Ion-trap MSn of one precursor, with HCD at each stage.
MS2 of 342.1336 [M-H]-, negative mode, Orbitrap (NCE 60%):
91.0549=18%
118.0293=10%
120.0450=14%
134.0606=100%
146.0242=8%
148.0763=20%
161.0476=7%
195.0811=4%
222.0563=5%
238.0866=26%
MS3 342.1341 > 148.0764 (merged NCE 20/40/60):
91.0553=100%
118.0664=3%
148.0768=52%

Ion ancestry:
C19H20NO5- -(C10H10O4)-> C9H10NO-
{"formula": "C19H21NO5", "smiles": "COc1ccc(C(CO)N(C)C(=O)c2cc(C(=O)O)ccc2C)cc1"}
